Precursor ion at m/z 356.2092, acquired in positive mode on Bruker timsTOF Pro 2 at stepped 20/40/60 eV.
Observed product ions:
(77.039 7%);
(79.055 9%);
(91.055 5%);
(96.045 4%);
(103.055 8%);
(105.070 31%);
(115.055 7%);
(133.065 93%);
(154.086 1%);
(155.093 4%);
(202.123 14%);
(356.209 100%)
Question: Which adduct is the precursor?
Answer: [M+H]+
Question: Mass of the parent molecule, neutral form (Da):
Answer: 355.2008
Question: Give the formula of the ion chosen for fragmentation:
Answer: C19H26N5O2+
Question: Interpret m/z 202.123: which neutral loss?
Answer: C6H10N4O
Question: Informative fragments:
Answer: 91.055 = benzyl/tropylium; 77.039 = phenyl
Question: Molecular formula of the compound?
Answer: C19H25N5O2
Question: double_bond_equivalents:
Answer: 10
Question: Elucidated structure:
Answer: CCc1ccccc1C(=O)N1CCC(N(C)Cc2cc(=O)[nH]c(N)n2)C1
